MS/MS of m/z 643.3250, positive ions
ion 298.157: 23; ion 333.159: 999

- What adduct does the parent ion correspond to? [2M+Na]+
- So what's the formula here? C19H22N2O2
- Instrument: Bruker timsTOF Pro 2
- Collision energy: 60 eV
- Collision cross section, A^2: 237.5
